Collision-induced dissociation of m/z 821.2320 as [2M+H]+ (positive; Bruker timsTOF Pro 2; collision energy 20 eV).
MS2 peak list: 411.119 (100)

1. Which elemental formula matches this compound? C17H14F4N6O2
